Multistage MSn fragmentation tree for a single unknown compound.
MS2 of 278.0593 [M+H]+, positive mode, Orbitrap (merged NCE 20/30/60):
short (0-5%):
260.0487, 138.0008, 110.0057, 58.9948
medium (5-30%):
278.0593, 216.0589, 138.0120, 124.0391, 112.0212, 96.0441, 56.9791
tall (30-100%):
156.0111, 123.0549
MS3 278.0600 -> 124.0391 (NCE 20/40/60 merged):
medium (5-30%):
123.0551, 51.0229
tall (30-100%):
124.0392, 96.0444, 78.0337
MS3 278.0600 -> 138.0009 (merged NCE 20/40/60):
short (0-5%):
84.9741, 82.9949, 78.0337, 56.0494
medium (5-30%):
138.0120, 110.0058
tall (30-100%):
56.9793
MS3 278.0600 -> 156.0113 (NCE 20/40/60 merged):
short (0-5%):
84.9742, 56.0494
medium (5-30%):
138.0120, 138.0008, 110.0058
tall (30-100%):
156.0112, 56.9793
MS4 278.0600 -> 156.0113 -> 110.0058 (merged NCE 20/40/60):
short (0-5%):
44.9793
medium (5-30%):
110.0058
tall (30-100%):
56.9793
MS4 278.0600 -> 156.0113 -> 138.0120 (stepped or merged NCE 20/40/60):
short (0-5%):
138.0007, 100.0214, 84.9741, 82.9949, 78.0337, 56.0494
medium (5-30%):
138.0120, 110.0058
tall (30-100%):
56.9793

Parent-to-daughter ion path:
C12H12N3O3S+ -(C6H8N2O2)-> C6H4NOS+
C12H12N3O3S+ -(C6H6N2O)-> C6H6NO2S+ -(CH2O2)-> C5H4NS+
Formula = C12H11N3O3S
Smiles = n1c(C(=O)O)csc1CCNC(=O)c1ccccn1
